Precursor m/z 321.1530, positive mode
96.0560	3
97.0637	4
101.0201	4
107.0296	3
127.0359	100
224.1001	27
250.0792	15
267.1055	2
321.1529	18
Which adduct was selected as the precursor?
[M+H]+
Formula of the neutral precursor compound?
C16H18F2N4O
Fragment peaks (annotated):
250.0792 C12H10F2N3O+; 224.1001 C11H12F2N3+; 127.0359 C7H5F2+; 107.0296 C7H4F+; 96.0560 C4H6N3+
SMILES:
Cc1cnn(Cc2cc(F)ccc2F)c1NC(=O)NCC1CC1
Which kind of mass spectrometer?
Bruker timsTOF Pro 2
Collision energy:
stepped 20/40/60 eV
CCS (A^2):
176.5
